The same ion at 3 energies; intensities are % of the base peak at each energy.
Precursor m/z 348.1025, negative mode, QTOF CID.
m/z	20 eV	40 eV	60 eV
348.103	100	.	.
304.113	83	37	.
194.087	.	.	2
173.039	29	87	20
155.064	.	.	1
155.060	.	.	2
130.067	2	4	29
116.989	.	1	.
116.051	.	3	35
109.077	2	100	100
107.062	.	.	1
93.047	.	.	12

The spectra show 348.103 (C16H18N3O4S-) as the strongest signal at low energy, with 109.077 (C6H9N2-) taking its place at high energy.
{"adduct": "[M-H]-", "fragments": "304.113 C15H18N3O2S-; 173.039 C6H9N2O2S-; 130.067 C9H8N-; 116.051 C8H6N-; 109.077 C6H9N2-; 93.047 C5H5N2-", "formula": "C16H19N3O4S", "smiles": "CCc1nn(C)cc1S(=O)(=O)N1CC(CC(=O)O)c2ccccc21"}
